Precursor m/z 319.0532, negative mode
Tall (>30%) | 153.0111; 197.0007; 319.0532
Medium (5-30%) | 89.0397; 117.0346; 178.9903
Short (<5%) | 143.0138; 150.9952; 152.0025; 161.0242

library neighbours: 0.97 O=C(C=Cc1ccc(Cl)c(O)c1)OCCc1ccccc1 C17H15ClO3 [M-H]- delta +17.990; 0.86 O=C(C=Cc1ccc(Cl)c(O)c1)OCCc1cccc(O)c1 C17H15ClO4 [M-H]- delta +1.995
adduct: [M-H]-
candidate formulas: C13H13ClN6S (-1.9 ppm), C17H14ClFO3 (-3.4 ppm), C9H16Cl2F2N4O2 (-4.3 ppm); 47 CHNOPSFCl formulas within 5 ppm
formula: C17H14ClFO3
fragments: 197.0007 C9H6ClO3-, 178.9903 C9H4ClO2-, 153.0111 C8H6ClO-, 117.0346 C8H5O-, 89.0397 C7H5-
name: (E)-4-FLUOROPHENETHYL 3-(4-CHLORO-3-HYDROXYPHENYL)ACRYLATE
smiles: O=C(C=Cc1ccc(Cl)c(O)c1)OCCc1ccc(F)cc1
instrument: Orbitrap ID-X, MSn scans merged into one pseudo-MS2
collision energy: stepped or merged NCE 20/40/45/60
